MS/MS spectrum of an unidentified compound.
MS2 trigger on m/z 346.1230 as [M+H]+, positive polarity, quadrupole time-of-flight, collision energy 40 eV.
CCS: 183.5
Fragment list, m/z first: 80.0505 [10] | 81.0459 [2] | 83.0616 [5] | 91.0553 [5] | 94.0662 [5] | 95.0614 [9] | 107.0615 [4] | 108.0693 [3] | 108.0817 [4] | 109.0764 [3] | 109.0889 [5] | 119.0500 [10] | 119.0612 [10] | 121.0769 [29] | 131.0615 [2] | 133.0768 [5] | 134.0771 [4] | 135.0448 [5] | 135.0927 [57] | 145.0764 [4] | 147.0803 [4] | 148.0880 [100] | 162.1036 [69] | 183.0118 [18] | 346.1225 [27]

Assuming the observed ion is [M+H]+, M is 346.1230 - 1.0073 = 345.1157 Da.
Taking C17H19N3O3S from the 72 candidates at 10 ppm (+2.9 ppm error, RDBE 10).
My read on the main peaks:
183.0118 C8H7O3S+, loss of C9H13N3
162.1036 C9H12N3+, loss of C8H8O3S
148.0880 C8H10N3+, loss of C9H10O3S
135.0927 C8H11N2+, loss of C9H9NO3S
121.0769 C7H9N2+, loss of C10H11NO3S
119.0612 C7H7N2+, loss of C10H13NO3S
119.0500 C8H7O+, loss of C9H13N3O2S
91.0553 C7H7+, loss of C10H13N3O3S; benzyl/tropylium
80.0505 C5H6N+, loss of C12H14N2O3S
Substructures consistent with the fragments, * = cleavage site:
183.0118 *S(=O)(=O)c1cccc2c1OCC2
162.1036 *N1CC=C(c2ccnn2C)CC1
148.0880 *N1CC=C(c2ccnn2*)CC1
119.0500 *c1cccc2c1OCC2
The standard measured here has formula C17H19N3O3S and structure Cn1nccc1C1=CCN(S(=O)(=O)c2cccc3c2OCC3)CC1.
